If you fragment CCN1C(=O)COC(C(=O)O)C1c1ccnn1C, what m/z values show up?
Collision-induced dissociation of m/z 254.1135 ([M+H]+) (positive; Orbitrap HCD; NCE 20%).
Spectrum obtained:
                m/z  relative abundance
=======================================
            254.113                 100
            236.103                   4
            210.124                   5
            209.056                   3
            208.108                   4
            178.098                   2
            109.076                   3
            100.075                   4
             86.060                   5
             83.060                   9
